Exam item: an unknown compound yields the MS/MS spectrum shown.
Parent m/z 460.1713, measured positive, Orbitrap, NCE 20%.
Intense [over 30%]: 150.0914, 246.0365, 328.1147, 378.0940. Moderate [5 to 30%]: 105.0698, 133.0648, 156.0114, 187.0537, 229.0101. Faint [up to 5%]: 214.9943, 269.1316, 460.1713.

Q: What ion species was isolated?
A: [M+H]+
Q: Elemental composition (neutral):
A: C23H29N3O3S2
Q: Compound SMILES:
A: CN(C1CCCCC1)S(=O)(=O)c1ccc(NC(=S)NC(=O)CCc2ccccc2)cc1
